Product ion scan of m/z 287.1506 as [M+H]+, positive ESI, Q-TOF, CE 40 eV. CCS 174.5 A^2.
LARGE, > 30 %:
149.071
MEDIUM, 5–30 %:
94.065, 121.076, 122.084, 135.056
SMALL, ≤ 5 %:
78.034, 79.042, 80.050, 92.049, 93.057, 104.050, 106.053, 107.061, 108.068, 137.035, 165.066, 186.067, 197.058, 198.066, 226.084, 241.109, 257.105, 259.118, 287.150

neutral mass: 286.1430
precursor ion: C15H19N4O2+
fragments: 241.109 C13H13N4O+; 149.071 C8H9N2O+; 137.035 C6H5N2O2+; 135.056 C7H7N2O+; 122.084 C7H10N2+; 121.076 C7H9N2+; 94.065 C6H8N+; 80.050 C5H6N+
formula: C15H18N4O2
smiles: CCOc1ncccc1NC(=O)c1ccc(N(C)C)nc1
